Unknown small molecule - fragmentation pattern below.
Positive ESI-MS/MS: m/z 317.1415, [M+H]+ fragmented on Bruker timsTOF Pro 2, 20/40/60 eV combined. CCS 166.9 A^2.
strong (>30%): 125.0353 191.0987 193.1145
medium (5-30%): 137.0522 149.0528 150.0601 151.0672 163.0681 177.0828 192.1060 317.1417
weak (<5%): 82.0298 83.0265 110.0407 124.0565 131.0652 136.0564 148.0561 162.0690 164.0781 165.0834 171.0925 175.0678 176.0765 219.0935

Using [M+H]+, the arithmetic 317.1415 - 1.0073 gives 316.1342 Da for M.
Accurate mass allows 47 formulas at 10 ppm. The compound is C16H17FN4O2 (+2.1 ppm, 10 rings plus double bonds).
MS2 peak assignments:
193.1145 C11H14FN2+, loss of C5H4N2O2
192.1060 C11H13FN2+, loss of C5H5N2O2
191.0987 C11H12FN2+, loss of C5H6N2O2
163.0681 C9H8FN2+, loss of C7H10N2O2
125.0353 C5H5N2O2+, loss of C11H13FN2
Pieces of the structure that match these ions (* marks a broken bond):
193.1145 *N1CCN(C2CC2)c2ccc(F)cc21
192.1060 *N1CCN(C2CC2)c2ccc(F)cc21
191.0987 *N1CCN(C2CC2)c2ccc(F)cc21
125.0353 *C(=O)Cc1nnc(C)o1
Hence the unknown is O=C(Cc1nnc(C)o1)N1CCN(C2CC2)c2ccc(F)cc21, corresponding to C16H17FN4O2.
